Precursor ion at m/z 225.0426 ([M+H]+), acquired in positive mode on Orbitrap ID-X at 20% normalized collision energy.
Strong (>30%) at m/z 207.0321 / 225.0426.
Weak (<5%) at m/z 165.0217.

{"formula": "C10H9ClN2O2", "neutral_losses": "H2O (water) to 207.0321", "smiles": "O=C(O)CCc1nc2c(Cl)cccc2[nH]1"}
